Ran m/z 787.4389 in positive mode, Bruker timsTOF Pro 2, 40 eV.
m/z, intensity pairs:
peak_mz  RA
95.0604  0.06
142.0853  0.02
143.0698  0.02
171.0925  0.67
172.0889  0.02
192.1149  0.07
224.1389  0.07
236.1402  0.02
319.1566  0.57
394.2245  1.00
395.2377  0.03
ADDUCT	[2M+H]+
NEUTRAL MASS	393.2165
FORMULA	C22H27N5O2
FRAGMENTS	394.2245 C22H28N5O2+; 319.1566 C19H19N4O+; 224.1389 C11H18N3O2+; 192.1149 C10H14N3O+; 171.0925 C11H11N2+
GROUPS	lactam, methoxy, secondary amine, benzene ring, pyridine, pyrazole
SMILES	C1(CNCc2ccc3ncccc3c2)CC(=O)N(CCOC)C1c1cnn(C)c1
